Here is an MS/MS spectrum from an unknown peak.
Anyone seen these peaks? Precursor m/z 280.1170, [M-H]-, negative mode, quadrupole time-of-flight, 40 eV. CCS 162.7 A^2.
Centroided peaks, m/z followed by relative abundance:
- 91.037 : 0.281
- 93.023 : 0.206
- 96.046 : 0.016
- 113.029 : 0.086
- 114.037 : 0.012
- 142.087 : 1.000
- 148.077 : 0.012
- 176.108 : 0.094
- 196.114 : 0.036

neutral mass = 281.1239
formula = C12H18F3NO3
rdbe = 3
groups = carboxylic acid; amide; piperidine; trifluoromethyl
smiles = CC(CC(=O)N1CCCCC1CC(=O)O)C(F)(F)F
